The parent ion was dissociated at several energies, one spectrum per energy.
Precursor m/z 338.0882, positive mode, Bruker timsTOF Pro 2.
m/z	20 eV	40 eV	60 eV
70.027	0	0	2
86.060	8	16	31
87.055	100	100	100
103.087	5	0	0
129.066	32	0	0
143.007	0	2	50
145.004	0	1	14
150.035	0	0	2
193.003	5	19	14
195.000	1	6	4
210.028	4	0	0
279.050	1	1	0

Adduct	[M+H]+
Fragments	193.003 C8H5ClF3+, 129.066 C5H9N2O2+, 87.055 C3H7N2O+, 86.060 C4H8NO+
Formula	C13H15ClF3N3O2
Smiles	CC(=O)NCCNC(=O)NC(c1ccc(Cl)cc1)C(F)(F)F
